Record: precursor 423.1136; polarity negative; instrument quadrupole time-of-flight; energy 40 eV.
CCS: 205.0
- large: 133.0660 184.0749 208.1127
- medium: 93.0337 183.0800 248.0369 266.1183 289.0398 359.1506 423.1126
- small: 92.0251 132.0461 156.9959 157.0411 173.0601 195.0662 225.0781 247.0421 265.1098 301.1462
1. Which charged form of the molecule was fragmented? [M-H]-
2. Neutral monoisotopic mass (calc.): 424.1205
3. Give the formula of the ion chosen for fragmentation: C21H19N4O4S-
4. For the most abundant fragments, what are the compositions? 289.0398 C12H9N4O3S-; 266.1183 C17H16NO2-; 133.0660 C9H9O-; 93.0337 C6H5O-; 92.0251 C4H2N3-
5. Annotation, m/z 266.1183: C17H16NO2-
6. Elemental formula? C21H20N4O4S
7. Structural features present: amide; aniline nitrogen; sulfonamide; benzene ring; pyrimidine
8. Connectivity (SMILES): O=C(COc1ccc2c(c1)CCC2)Nc1ccc(S(=O)(=O)Nc2ncccn2)cc1
9. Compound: 2-(2,3-dihydro-1H-inden-5-yloxy)-N-{4-[(pyrimidin-2-yl)sulfamoyl]phenyl}acetamide
